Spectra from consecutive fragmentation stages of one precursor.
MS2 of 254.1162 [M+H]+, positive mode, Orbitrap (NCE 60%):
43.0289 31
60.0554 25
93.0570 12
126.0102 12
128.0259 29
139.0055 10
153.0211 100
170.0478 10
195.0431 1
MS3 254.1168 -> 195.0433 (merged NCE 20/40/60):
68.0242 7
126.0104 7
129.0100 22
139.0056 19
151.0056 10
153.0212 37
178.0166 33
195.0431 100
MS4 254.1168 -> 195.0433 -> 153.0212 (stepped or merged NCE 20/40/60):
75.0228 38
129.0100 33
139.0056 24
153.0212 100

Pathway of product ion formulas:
C11H17ClN5+ -(C3H9N)-> C8H8ClN4+ -(CH2N2)-> C7H6ClN2+
Q: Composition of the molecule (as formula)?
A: C11H16ClN5
Q: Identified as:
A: chlorguanide
Q: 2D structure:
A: CC(C)N=C(N)N=C(N)Nc1ccc(Cl)cc1
